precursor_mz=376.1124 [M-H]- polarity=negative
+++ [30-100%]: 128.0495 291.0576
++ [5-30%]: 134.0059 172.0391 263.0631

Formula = C21H19N3O2S
Precursor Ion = C21H18N3O2S-
Smiles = CC(C)NC(=O)Cn1cc(C(=O)c2cc3cccnc3s2)c2ccccc21
Instrument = Orbitrap ID-X
Collision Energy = 30% (normalized)
